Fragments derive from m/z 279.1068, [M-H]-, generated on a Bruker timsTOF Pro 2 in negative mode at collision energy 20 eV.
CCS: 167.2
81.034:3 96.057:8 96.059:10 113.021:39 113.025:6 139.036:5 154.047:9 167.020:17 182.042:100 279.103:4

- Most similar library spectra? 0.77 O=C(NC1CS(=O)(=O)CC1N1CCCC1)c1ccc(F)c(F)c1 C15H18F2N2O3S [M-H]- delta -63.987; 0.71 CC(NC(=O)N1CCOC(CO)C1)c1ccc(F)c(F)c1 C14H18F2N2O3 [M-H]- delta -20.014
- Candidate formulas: C5H16ClF3N8 (+0.8 ppm), C13H14F2N4O (+1.8 ppm), C7H16F4N4O3 (-6.3 ppm), C14H23Cl2F (-7.2 ppm), C7H17ClN8O2 (-7.9 ppm); 21 CHNOPSFCl formulas within 10 ppm
- Molecular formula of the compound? C13H14F2N4O
- Can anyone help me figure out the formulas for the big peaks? 182.042 C9H6F2NO-, 154.047 C8H6F2N-, 139.036 C8H5F2-, 113.021 C6H3F2-, 96.057 C4H6N3-
- Calc. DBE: 8
- List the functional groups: urea, benzene ring, pyrazole, aryl fluoride
- Elucidated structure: Cn1cc(NC(=O)NC(C)c2ccc(F)c(F)c2)cn1
